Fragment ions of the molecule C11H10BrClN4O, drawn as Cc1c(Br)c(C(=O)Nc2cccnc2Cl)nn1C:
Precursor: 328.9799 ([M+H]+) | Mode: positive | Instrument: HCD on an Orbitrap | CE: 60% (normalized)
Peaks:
strong (>30%): 186.090 199.982 200.966 213.077 214.085 293.003
medium (5-30%): 56.049 94.028 95.060 96.068 112.039 121.063 137.034 155.000 173.058 174.986 185.082 199.061
